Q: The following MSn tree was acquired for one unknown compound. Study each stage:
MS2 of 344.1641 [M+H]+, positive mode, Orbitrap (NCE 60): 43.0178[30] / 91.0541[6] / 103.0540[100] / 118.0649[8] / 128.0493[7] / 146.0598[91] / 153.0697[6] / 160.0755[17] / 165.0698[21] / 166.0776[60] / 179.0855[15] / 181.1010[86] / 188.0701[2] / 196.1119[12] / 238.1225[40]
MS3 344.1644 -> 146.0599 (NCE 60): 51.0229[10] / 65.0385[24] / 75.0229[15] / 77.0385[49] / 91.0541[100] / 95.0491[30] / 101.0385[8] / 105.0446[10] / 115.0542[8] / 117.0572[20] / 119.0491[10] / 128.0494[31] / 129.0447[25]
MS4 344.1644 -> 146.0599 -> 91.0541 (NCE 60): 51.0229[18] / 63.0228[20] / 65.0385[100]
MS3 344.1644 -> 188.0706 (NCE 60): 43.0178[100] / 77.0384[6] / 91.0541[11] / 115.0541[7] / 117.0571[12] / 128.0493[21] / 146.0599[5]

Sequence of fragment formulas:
C23H22NO2+ -(C14H14O)-> C9H8NO+ -(C2HNO)-> C7H7+
C23H22NO2+ -(C12H12)-> C11H10NO2+
Q: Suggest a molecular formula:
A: C23H21NO2
Q: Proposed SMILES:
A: c1cccc(C(C)(C(=O)Nc2cccc(C(C)=O)c2)c2ccccc2)c1
